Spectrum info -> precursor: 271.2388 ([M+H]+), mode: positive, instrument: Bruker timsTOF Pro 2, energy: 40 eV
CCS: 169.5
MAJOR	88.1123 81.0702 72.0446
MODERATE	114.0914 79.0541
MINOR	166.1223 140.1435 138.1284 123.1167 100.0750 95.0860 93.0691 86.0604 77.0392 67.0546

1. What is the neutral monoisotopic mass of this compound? 270.2307
2. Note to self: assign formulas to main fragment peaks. 123.1167 C9H15+, 114.0914 C6H12NO+, 95.0860 C7H11+, 88.1123 C5H14N+, 81.0702 C6H9+, 79.0541 C6H7+, 72.0446 C3H6NO+, 67.0546 C5H7+
3. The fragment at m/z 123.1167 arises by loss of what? C6H16N2O2
4. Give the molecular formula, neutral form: C15H30N2O2
5. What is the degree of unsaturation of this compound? 2
6. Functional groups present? alcohol, urea
7. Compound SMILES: CCN(C(=O)NCCCC1CCCCC1O)C(C)C
8. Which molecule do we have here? 3-ethyl-1-[3-(2-hydroxycyclohexyl)propyl]-3-(propan-2-yl)urea
